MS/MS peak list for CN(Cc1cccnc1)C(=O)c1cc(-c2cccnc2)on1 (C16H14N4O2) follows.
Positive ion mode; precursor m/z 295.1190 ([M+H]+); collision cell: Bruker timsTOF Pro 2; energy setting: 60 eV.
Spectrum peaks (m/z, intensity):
Ion m/z = 78.0348 79.0421 80.0495 90.0350 92.0498 93.0576 94.0653 106.0290 107.0608 117.0452 118.0529 121.0765 131.0619 147.0540 173.0345
I(rel) = 11.4 30.7 18.3 5.5 68.1 100.0 9.0 6.3 15.9 21.9 2.3 15.3 2.2 2.3 2.7
CCS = 177.4
